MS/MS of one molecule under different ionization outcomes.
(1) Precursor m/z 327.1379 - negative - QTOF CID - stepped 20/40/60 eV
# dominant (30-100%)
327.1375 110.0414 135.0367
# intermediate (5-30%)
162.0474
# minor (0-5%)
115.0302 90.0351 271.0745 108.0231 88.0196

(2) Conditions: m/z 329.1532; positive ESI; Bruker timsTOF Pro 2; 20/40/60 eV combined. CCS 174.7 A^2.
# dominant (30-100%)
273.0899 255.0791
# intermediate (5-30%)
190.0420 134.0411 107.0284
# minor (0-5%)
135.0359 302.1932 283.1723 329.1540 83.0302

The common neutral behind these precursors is 328.1452 from 327.1379 as [M-H]-; 328.1459 from 329.1532 as [M+H]+.
formula: C16H17FN6O
fragments: from the [M+H]+ precursor, 273.0899 C12H10FN6O+, 255.0791 C12H8FN6+, 190.0420 C9H5FN3O+
smiles: CC(C)(C)n1ccc(NC(=O)c2cnn(-c3ccc(F)cc3)n2)n1
name: N-(1-tert-butyl-1H-pyrazol-3-yl)-2-(4-fluorophenyl)-2H-1,2,3-triazole-4-carboxamide
